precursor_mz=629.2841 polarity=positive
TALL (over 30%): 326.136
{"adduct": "[2M+Na]+", "formula": "C17H21NO4", "fragments": "326.136 C17H21NNaO4+", "rdbe": "8", "instrument": "Bruker timsTOF Pro 2", "collision_energy": "40 eV", "ccs": "248.7"}
